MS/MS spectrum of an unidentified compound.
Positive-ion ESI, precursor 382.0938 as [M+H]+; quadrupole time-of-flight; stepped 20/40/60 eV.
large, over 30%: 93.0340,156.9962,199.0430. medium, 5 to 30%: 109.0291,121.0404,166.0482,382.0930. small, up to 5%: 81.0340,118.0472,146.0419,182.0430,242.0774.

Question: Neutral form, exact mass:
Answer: 381.0858
Question: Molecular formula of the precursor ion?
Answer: C15H19F3NO5S+
Question: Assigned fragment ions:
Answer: 166.0482 C6H7F3NO+; 93.0340 C6H5O+
Question: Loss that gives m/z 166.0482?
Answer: C9H12O4S
Question: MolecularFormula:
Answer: C15H18F3NO5S
Question: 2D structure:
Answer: c1cc(S(=O)(=O)N2CCC(C(=O)O)(C(F)(F)F)C2)ccc1OC(C)C
